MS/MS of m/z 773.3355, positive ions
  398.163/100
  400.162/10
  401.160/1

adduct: [2M+Na]+
formula: C18H25N5O2S
instrument: Bruker timsTOF Pro 2
collision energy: 20 eV
ccs: 265.2
